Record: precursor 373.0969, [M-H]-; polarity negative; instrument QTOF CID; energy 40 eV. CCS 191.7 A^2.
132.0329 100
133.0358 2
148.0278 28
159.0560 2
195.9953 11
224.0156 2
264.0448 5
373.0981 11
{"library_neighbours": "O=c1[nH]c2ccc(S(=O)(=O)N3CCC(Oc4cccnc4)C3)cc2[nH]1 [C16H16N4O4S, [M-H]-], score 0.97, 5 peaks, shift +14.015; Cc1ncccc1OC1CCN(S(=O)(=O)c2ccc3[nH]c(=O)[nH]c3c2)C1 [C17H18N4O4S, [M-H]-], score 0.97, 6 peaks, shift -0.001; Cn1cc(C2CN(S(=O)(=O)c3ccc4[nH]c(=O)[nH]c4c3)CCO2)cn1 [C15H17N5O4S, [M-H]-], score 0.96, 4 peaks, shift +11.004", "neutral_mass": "374.1049", "candidate_formulas": "C17H18N4O4S (-1.9 ppm), C17H24ClO5P (-2.2 ppm), C18H14N8S (-5.4 ppm), C14H25ClF2N2OS2 (-6.2 ppm); 138 CHNOPSFCl formulas within 10 ppm", "formula": "C17H18N4O4S", "fragments": "264.0448 C11H10N3O3S-; 132.0329 C7H4N2O-", "smiles": "Cc1ccc(OC2CCN(S(=O)(=O)c3ccc4[nH]c(=O)[nH]c4c3)C2)cn1"}
